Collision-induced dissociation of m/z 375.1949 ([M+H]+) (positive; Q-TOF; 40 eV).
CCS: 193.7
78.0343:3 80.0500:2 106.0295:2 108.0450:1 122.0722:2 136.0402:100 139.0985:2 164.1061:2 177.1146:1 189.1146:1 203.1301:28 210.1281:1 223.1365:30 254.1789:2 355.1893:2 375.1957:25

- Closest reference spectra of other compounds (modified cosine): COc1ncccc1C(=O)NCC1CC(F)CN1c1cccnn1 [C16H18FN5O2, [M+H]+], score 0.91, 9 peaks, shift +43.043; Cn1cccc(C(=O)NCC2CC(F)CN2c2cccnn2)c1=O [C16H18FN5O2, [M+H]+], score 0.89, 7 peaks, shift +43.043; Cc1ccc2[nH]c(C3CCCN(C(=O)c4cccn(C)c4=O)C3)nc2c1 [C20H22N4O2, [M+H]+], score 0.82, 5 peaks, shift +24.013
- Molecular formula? C18H23FN6O2
- Precursor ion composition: C18H24FN6O2+
- Connectivity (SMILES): N(CC1CC(F)CN1c1ccnc(N(C)C)n1)C(=O)c1cccnc1OC
